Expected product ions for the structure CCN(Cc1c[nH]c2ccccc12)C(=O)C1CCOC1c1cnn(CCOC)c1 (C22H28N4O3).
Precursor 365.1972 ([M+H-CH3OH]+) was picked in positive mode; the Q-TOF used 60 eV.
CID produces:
91.0554 15
117.0575 41
118.0652 19
120.0813 19
130.0649 19
132.0815 81
134.0985 19
143.0728 18
144.0813 100
146.0986 20
159.0921 30
CCS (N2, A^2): 186.1
